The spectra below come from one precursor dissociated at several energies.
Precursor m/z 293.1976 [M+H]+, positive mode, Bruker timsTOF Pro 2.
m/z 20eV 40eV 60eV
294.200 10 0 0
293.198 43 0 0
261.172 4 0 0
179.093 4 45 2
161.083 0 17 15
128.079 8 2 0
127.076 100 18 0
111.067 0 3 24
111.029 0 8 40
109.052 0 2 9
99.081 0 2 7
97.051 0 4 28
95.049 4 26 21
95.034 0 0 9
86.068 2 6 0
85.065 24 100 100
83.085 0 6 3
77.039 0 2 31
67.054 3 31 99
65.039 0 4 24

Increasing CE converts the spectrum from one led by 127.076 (C7H11O2+) to one led by 85.065 (C5H9O+).
FRAGMENTS	179.093 C8H11N4O+, 161.083 C8H9N4+, 127.076 C7H11O2+, 111.067 C4H7N4+, 111.029 C3H3N4O+, 97.051 C3H5N4+, 95.049 C6H7O+, 85.065 C5H9O+
FORMULA	C15H24N4O2
SMILES	COCCC1(C(=O)Nc2ncn(C3CCCCC3)n2)CC1
NAME	N-(1-cyclohexyl-1H-1,2,4-triazol-3-yl)-1-(2-methoxyethyl)cyclopropane-1-carboxamide
